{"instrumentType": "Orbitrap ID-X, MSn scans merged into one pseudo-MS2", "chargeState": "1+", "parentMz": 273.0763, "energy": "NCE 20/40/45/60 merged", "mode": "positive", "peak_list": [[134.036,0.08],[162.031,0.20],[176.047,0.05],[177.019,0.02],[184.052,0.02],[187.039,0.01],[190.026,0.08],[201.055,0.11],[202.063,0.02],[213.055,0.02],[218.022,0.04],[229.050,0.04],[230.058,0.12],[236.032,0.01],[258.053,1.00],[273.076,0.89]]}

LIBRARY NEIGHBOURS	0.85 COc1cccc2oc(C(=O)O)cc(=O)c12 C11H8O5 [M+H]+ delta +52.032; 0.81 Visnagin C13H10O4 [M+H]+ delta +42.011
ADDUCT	[M+H-H2O]+
FORMULA	C15H14O6
RDBE	9
NP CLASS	Polyketides > Naphthalenes
NAME	O8-Demethylfonsecin B
SMILES	COc1cc(O)cc2cc3c(c(O)c12)C(=O)CC(C)(O)O3
REPORTED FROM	Aspergillus carbonarius, Aspergillus tubingensis and 2 more
